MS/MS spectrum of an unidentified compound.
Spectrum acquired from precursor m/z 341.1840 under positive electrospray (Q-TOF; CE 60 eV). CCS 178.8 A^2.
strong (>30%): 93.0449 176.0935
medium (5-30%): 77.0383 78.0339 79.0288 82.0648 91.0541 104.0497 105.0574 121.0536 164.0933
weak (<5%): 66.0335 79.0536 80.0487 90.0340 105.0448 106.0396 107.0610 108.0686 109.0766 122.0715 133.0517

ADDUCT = [M+H]+
NEUTRAL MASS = 340.1760
PRECURSOR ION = C16H21N8O+
FRAGMENTS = 176.0935 C8H10N5+; 164.0933 C7H10N5+; 105.0574 C7H7N+; 93.0449 C5H5N2+; 82.0648 C5H8N+; 79.0288 C4H3N2+; 78.0339 C5H4N+; 77.0383 C6H5+
FORMULA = C16H20N8O
SMILES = CN(C)c1ccc2nnc(CNC(=O)CCC3(CCC#C)N=N3)n2n1
